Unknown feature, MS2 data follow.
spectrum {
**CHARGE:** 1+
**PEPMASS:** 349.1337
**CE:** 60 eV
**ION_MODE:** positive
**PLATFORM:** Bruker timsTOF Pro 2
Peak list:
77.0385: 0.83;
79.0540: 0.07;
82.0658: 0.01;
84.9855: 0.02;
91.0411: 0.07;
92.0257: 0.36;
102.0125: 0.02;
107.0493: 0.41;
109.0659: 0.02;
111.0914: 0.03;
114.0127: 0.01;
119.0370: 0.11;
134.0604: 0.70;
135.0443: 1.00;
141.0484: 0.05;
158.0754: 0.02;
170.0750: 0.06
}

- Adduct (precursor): [M+H]+
- Can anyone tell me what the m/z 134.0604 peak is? C8H8NO+
- List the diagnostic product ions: 135.0443 = methylenedioxybenzyl or methoxybenzoyl; 77.0385 = phenyl
- Chemical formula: C16H20N4O3S
- From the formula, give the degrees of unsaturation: 9
- Which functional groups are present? amide; methoxy; thioether; benzene ring
- Structure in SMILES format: c1cc(C(=O)NC(=O)CSc2n[nH]c(C(C)(C)C)n2)ccc1OC
